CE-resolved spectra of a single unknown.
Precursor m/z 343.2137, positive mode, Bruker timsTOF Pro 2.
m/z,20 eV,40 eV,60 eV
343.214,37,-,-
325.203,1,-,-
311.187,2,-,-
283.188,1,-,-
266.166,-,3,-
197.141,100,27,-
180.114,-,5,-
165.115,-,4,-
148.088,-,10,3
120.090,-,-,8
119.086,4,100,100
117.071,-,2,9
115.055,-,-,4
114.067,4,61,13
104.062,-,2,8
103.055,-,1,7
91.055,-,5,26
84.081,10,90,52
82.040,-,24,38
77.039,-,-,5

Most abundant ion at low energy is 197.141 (C9H17N4O+); at high energy it is 119.086 (C9H11+).
{"adduct": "[M+H]+", "fragments": "197.141 C9H17N4O+, 119.086 C9H11+, 114.067 C4H8N3O+, 91.055 C7H7+, 84.081 C5H10N+, 82.040 C3H4N3+", "formula": "C19H26N4O2", "name": "2-(2,6-dimethylphenyl)-1-{2-[3-(methoxymethyl)-1H-1,2,4-triazol-5-yl]piperidin-1-yl}ethan-1-one", "smiles": "COCc1n[nH]c(C2CCCCN2C(=O)Cc2c(C)cccc2C)n1"}
